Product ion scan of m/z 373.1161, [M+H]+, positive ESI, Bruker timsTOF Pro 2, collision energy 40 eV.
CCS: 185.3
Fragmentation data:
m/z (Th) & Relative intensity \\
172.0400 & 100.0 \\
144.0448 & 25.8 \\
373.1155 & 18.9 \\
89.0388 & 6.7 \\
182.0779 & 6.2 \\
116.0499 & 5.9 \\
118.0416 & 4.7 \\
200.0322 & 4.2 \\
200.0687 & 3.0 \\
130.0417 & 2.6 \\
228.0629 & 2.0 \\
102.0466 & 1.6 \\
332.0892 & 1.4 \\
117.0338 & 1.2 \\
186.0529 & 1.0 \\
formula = C20H15F3N2O2
smiles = c1(-c2ccc(C(=O)N3CCCc4cc(C(F)(F)F)ccc43)cc2)cnco1
